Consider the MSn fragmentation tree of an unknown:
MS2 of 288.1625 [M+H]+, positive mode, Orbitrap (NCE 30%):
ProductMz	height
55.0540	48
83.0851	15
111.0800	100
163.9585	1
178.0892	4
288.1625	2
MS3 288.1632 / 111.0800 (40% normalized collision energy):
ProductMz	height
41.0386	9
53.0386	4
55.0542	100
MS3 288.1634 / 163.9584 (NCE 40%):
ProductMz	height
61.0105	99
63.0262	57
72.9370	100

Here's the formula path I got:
C14H26NO3S+, minus C7H15NO2S gives C7H11O+
Q: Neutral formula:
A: C14H25NO3S
Q: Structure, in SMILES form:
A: CCCC1(C(=O)N2CCCC(S(C)(=O)=O)CC2)CC1
